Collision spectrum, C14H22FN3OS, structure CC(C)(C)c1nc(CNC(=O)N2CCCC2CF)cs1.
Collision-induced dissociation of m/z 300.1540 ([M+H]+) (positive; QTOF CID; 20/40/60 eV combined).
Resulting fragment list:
300.155, 44 (C14H23FN3OS+) / 197.075, 100 (C9H13N2OS+) / 154.069, 72 / 130.067, 11 (C6H9FNO+) / 112.022, 2 / 104.088, 24 (C5H11FN+) / 98.007, 21 / 87.062, 3 (C5H8F+) / 70.996, 2
